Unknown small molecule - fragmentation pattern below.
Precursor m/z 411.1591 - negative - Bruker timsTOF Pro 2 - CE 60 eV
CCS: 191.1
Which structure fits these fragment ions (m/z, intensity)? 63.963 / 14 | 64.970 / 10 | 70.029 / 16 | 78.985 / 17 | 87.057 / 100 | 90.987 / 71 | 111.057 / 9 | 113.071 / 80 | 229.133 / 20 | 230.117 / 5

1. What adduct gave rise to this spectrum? [M+HCOO]-
2. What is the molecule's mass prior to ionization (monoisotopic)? 366.1613
3. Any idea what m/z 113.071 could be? C5H9N2O-
4. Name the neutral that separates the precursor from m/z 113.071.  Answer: C14H18O5S
5. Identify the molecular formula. C18H26N2O4S
6. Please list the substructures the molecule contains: amide; benzene ring
7. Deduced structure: Cc1ccc(CCC(=O)NC(C)C(=O)N2CCS(=O)(=O)CC2)c(C)c1
8. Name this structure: 3-(2,4-dimethylphenyl)-N-[1-(1,1-dioxo-1lambda6-thiomorpholin-4-yl)-1-oxopropan-2-yl]propanamide
